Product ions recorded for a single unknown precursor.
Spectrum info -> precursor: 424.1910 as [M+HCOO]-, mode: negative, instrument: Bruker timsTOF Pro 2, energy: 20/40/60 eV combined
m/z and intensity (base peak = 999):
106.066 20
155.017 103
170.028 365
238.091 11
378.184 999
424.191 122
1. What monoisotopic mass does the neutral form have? 379.1930
2. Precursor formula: C20H30N3O5S-
3. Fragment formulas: 378.184 C19H28N3O3S-, 170.028 C7H8NO2S-, 155.017 C7H7O2S-
4. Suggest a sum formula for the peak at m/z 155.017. C7H7O2S-
5. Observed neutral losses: CH2O2 (formic acid from the adduct) to 378.184
6. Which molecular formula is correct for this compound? C19H29N3O3S
7. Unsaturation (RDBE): 7
8. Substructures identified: amide, secondary amine, sulfonamide, benzene ring, piperidine, pyrrolidine
9. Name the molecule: N-(2,2-dimethylpyrrolidin-3-yl)-1-(4-methylbenzenesulfonyl)piperidine-4-carboxamide
10. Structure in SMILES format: O=S(=O)(c1ccc(C)cc1)N1CCC(C(=O)NC2CCNC2(C)C)CC1
